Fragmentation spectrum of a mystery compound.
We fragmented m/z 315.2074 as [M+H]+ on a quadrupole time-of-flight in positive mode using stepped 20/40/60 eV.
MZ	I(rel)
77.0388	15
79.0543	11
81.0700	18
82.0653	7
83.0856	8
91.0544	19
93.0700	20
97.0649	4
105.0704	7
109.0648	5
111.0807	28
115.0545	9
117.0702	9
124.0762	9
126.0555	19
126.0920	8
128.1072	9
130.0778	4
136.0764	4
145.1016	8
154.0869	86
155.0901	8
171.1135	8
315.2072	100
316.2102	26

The [M+H]+ assignment implies a neutral mass of 315.2074 - 1.0073 = 314.2001 Da.
18 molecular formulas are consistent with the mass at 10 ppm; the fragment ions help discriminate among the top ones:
C12H26N8S 0.0 ppm, 66%
C16H27FN2O3 -1.4 ppm, 81%
C19H26N2O2 +2.2 ppm, 90%
C12H23FN8O +7.1 ppm, 55%
C16H30N2O2S -8.5 ppm, 84%
Result: C19H26N2O2 explains the most MS/MS signal at +2.2 ppm, RDBE 8.
Major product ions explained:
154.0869 C8H12NO2+, loss of C11H15N
126.0555 C6H8NO2+, loss of C13H19N
111.0807 C7H11O+, loss of C12H16N2O
93.0700 C7H9+, loss of C12H18N2O2
91.0544 C7H7+, loss of C12H20N2O2
Pretty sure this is Cc1ccccc1C1(CNC(=O)N2CCC3(CCOC3)C2)CC1 - formula checks out as C19H26N2O2.
